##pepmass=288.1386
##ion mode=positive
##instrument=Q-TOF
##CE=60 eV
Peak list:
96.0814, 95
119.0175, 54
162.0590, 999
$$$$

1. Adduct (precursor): [M+H]+
2. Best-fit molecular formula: C12H21N3O3S
3. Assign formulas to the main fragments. 162.0590 C6H12NO2S+, 119.0175 C4H7O2S+, 96.0814 C6H10N+
4. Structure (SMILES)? CN(Cc1nc(C(C)(C)C)no1)C1CCS(=O)(=O)C1
5. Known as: 3-{[(3-tert-butyl-1,2,4-oxadiazol-5-yl)methyl](methyl)amino}-1lambda6-thiolane-1,1-dione
